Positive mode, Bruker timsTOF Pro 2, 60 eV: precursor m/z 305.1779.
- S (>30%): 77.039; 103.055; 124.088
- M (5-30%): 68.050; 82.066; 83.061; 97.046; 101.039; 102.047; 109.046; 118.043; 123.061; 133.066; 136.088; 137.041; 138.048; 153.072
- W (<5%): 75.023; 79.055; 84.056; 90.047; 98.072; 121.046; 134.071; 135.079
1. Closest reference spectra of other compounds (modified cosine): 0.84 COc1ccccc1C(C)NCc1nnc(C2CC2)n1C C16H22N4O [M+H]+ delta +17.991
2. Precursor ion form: [M+H]+
3. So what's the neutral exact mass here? 304.1699
4. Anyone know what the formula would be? C16H21FN4O
5. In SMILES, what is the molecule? COc1cccc(F)c1C(C)NCc1nnc(C2CC2)n1C
